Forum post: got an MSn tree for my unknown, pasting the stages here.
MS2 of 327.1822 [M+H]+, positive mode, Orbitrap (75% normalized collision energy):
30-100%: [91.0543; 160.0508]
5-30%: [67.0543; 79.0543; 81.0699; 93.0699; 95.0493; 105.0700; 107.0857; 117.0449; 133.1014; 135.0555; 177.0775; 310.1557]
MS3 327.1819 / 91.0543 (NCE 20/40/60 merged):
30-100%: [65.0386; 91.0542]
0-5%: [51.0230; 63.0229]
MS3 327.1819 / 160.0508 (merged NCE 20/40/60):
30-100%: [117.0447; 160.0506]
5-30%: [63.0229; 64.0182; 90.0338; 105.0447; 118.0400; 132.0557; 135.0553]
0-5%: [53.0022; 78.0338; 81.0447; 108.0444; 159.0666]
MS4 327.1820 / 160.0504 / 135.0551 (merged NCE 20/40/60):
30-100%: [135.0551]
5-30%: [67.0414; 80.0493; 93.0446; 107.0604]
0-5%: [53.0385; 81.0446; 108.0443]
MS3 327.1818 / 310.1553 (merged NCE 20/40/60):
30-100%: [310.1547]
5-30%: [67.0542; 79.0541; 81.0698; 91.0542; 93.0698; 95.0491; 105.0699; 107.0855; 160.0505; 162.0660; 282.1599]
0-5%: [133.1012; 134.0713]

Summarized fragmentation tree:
C18H23N4O2+, minus C11H16N4O2 gives C7H7+
C18H23N4O2+, minus C10H17NO gives C8H6N3O+
C18H23N4O2+, minus H3N gives C18H20N3O2+
Q: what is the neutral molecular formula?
C18H22N4O2
Q: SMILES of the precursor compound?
c1(C(N)=O)cnc2[nH]ccc2c1NC1C2CC3CC1CC(O)(C3)C2
Identify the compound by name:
Peficitinib
